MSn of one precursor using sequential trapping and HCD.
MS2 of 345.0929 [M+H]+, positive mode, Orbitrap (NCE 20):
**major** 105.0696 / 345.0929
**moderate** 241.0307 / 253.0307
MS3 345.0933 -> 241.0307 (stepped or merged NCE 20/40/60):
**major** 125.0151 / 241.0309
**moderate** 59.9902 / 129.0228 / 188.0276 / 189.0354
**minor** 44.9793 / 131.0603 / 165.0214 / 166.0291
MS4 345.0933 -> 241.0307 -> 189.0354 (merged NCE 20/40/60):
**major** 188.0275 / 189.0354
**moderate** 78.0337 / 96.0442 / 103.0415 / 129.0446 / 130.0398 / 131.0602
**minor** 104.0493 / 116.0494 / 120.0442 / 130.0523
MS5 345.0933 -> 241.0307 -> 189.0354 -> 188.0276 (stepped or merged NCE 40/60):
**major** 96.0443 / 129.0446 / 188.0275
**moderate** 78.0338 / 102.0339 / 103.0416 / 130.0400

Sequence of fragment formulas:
C17H18ClN4S+ -(C8H8)-> C9H10ClN4S+ -(ClH3N)-> C9H7N3S+ -(H)-> C9H6N3S+
- Elemental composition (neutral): C17H17ClN4S
- Structural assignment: Cc1ccccc1CSc1nnc(Cc2ccc(Cl)cc2)n1N
- Proper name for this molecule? 3-(4-chlorobenzyl)-5-[(2-methylbenzyl)sulfanyl]-4H-1,2,4-triazol-4-amine
